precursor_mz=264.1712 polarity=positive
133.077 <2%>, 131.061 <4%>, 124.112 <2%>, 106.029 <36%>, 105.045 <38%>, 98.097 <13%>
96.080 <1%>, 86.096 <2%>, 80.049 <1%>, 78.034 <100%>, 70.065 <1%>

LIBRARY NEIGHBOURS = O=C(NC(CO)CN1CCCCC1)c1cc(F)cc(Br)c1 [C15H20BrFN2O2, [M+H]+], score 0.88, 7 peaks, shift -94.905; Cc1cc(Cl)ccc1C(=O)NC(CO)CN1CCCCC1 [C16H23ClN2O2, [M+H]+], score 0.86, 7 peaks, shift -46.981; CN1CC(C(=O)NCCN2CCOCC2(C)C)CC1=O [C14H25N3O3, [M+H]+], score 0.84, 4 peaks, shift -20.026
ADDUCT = [M+H]+
CANDIDATE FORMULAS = C14H21N3O2 (+2.1 ppm), C11H22FN3O3 (-2.3 ppm), C12H26NO3P (-4.2 ppm), C13H26ClNO2 (-4.9 ppm), C7H18FN9O (+7.9 ppm); 7 CHNOPSFCl formulas within 10 ppm
FORMULA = C14H21N3O2
FRAGMENTS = 131.061 C8H7N2+, 106.029 C6H4NO+, 105.045 C6H5N2+, 98.097 C6H12N+, 78.034 C5H4N+
GROUPS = amide, alcohol, tertiary amine, pyridine, piperidine
SMILES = O=C(NC(CO)CN1CCCCC1)c1ccncc1
INSTRUMENT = Bruker timsTOF Pro 2
COLLISION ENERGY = 60 eV
CCS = 164.2
